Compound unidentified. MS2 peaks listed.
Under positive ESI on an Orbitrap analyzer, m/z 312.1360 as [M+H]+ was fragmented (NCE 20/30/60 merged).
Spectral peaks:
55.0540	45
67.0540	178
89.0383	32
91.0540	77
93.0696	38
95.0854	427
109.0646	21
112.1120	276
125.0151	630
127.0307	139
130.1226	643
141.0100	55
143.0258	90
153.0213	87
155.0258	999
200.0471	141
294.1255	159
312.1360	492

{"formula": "C16H22ClNO3", "smiles": "C1CCCC(CO)C1NC(=O)Cc1cc(Cl)ccc1OC"}
